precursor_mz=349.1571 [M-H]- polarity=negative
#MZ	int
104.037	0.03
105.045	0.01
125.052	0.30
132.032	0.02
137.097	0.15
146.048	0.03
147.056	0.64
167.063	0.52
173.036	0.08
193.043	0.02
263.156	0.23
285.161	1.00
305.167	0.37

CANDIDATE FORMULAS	C18H23FN2O4 (+0.5 ppm), C15H27ClF4O2 (+2.3 ppm), C15H24F2N2O5 (-2.7 ppm), C14H19FN8O2 (+8.2 ppm); 54 CHNOPSFCl formulas within 10 ppm
FORMULA	C18H23FN2O4
FRAGMENTS	305.167 C17H22FN2O2-, 285.161 C17H21N2O2-, 263.156 C15H20FN2O-, 173.036 C9H5N2O2-, 167.063 C8H8FN2O-, 147.056 C8H7N2O-, 137.097 C9H13O-, 125.052 C6H6FN2-
GROUPS	carboxylic acid, amide, benzene ring, aryl fluoride
SMILES	CC(=O)Nc1cc(NC(=O)CC2(CC(=O)O)CCCCC2)ccc1F
NAME	2-(1-{[(3-acetamido-4-fluorophenyl)carbamoyl]methyl}cyclohexyl)acetic acid
INSTRUMENT	Bruker timsTOF Pro 2
COLLISION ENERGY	40 eV
CCS	269.3
